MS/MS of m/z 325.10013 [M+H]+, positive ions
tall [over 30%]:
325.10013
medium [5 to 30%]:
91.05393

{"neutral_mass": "324.0932", "formula": "C18H16N2O2S", "fragments": "91.05393 C7H7+", "rdbe": "12", "groups": "lactone, thioether, benzene ring, imidazole", "smiles": "O=C1OCCC1Sc1nc2ccccc2n1Cc1ccccc1", "instrument": "Orbitrap ID-X", "collision_energy": "20% (normalized)"}
